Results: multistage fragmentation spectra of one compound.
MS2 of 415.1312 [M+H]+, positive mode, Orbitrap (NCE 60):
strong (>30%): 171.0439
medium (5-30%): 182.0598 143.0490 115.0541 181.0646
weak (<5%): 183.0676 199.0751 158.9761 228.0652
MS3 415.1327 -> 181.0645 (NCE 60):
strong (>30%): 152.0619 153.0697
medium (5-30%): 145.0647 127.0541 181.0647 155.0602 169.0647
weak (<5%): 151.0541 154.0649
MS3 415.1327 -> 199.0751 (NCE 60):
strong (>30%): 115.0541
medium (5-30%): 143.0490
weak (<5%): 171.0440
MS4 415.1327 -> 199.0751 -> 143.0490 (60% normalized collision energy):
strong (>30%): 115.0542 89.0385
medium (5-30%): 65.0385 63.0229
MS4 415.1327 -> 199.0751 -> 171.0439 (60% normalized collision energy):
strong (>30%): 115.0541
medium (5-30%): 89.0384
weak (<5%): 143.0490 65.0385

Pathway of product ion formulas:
C21H23N2O5S+ -(C8H14N2O4S)-> C13H9O+
C21H23N2O5S+ -(C8H12N2O3S)-> C13H11O2+ -(C3H4O)-> C10H7O+
C21H23N2O5S+ -(C8H12N2O3S)-> C13H11O2+ -(C2H4)-> C11H7O2+
{"formula": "C21H22N2O5S", "smiles": "CCOc1ccc2ccccc2c1C(=O)NC1C(=O)N2C1SC(C)(C)C2C(=O)O", "name": "nafcillin"}
